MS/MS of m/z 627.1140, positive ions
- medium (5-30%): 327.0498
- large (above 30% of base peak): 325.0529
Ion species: [2M+Na]+
Write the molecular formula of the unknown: C16H12ClFN2O
Molecular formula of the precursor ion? C32H24Cl2F2N4NaO2+
Instrument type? Bruker timsTOF Pro 2
Which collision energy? stepped 20/40/60 eV
CCS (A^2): 281.7
